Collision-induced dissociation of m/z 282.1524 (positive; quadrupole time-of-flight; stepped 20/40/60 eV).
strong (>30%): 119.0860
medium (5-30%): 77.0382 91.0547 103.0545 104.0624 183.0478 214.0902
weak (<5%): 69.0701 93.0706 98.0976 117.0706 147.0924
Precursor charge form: [M+H]+
What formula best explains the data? C15H23NO2S
Diagnostic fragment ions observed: 77.0382 = phenyl
Give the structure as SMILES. Cc1cc(C)c(S(=O)(=O)N(C)C(C)C2CC2)c(C)c1
